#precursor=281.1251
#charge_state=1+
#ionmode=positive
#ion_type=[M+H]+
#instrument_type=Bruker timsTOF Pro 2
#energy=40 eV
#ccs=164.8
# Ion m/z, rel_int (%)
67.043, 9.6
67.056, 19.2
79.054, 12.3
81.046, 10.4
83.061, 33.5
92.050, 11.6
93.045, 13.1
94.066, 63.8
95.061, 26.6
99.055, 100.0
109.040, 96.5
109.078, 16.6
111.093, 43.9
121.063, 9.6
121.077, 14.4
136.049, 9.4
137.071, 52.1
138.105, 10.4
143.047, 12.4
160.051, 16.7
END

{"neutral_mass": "280.1172", "formula": "C12H16N4O4", "fragments": "137.071 C7H9N2O+, 111.093 C6H11N2+, 109.040 C5H5N2O+, 99.055 C4H7N2O+, 83.061 C4H7N2+", "name": "3-[(3-cyclopentyl-1,2,4-oxadiazol-5-yl)methyl]-5-(methoxymethyl)-2,3-dihydro-1,3,4-oxadiazol-2-one", "smiles": "COCc1nn(Cc2nc(C3CCCC3)no2)c(=O)o1"}
